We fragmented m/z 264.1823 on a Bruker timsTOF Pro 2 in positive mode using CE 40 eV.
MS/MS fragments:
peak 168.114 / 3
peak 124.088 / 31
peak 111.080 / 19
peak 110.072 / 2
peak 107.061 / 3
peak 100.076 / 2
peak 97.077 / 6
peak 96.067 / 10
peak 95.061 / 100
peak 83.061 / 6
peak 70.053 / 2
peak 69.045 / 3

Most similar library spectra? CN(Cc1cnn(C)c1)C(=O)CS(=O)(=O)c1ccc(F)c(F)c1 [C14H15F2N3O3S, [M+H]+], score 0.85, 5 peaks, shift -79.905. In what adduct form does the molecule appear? [M+H]+. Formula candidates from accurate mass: C13H21N5O (+1.6 ppm), C11H26N3O2P (-4.7 ppm), C12H26ClN3O (-5.4 ppm); 6 CHNOPSFCl formulas within 10 ppm. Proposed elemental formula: C13H21N5O. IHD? 6. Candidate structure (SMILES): COCCn1nc(C)c(NCc2ccnn2C)c1C.
